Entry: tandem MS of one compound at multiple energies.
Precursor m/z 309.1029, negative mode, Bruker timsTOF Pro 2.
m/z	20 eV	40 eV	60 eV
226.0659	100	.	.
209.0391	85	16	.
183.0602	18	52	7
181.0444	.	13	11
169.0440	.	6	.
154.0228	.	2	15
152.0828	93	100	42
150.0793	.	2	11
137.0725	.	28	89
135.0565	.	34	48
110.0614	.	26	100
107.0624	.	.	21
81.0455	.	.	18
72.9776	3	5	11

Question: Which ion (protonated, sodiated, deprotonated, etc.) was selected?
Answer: [M-H]-
Question: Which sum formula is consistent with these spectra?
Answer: C13H18N4O3S
Question: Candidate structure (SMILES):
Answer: C=CCNC(=O)NC(=O)CSc1nc(O)cc(CCC)n1
